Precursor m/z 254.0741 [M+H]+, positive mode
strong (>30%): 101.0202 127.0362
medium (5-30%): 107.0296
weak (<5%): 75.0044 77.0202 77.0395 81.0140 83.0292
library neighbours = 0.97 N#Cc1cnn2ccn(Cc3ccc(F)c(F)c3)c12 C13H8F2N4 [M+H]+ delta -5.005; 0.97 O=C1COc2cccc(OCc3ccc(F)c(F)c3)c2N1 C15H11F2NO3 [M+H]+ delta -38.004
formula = C11H9F2N3O2
fragments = 127.0362 C7H5F2+, 107.0296 C7H4F+
smiles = c1(C(=O)O)nnn(Cc2ccc(F)cc2F)c1C
instrument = Bruker timsTOF Pro 2
collision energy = 60 eV
ccs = 150.0
